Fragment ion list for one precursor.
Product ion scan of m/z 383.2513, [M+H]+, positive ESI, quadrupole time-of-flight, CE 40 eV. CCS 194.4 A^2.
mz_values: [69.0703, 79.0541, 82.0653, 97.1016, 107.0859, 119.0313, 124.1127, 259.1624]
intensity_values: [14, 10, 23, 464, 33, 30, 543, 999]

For [M+H]+ the neutral molecule weighs 383.2513 - 1.0073 = 382.2440.
Accurate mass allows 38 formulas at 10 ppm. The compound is C21H32F2N2O2 (+2.2 ppm, 6 rings plus double bonds).
Product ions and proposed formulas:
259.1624 C13H21F2N2O+, loss of C8H12O
124.1127 C8H14N+, loss of C13H19F2NO2
107.0859 C8H11+, loss of C13H22F2N2O2
97.1016 C7H13+, loss of C14H20F2N2O2
Interpreted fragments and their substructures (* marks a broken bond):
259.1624 *N1CCCCC12CC(NC(=O)C1(C(F)F)CC1)C2
124.1127 *C1CC2(CCCCN2*)C1
97.1016 *C(C)C1CCCC1
We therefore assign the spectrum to CC(C(=O)N1CCCCC12CC(NC(=O)C1(C(F)F)CC1)C2)C1CCCC1, a compound of formula C21H32F2N2O2.
